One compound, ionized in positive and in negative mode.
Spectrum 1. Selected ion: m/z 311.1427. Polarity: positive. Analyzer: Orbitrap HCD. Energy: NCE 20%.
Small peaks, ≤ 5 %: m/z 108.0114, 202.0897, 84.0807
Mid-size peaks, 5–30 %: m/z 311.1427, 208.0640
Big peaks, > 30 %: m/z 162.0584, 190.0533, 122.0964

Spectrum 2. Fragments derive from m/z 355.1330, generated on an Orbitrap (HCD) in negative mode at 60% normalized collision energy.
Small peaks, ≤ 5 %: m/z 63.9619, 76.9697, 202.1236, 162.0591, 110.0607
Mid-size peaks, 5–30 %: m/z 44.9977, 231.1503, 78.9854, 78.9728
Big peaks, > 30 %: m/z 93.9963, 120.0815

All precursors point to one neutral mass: 310.1354 from 311.1427 as [M+H]+, 310.1348 from 355.1330 as [M+HCOO]-.
Q: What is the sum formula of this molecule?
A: C15H22N2O3S
Q: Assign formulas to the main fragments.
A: from the [M+H]+ precursor, 190.0533 C7H12NO3S+; 162.0584 C6H12NO2S+; 122.0964 C8H12N+
Q: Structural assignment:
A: Cc1cc(C)cc(NC(=O)C2CCN(S(C)(=O)=O)CC2)c1
